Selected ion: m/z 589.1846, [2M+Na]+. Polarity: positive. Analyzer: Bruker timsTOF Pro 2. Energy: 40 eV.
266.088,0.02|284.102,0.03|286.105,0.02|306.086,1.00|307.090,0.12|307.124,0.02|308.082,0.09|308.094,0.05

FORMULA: C14H18ClNO3
FRAGMENTS: 306.086 C14H18ClNNaO3+
SMILES: CC1(CO)CCCN1C(=O)COc1ccccc1Cl
NAME: 2-(2-chlorophenoxy)-1-[2-(hydroxymethyl)-2-methylpyrrolidin-1-yl]ethan-1-one
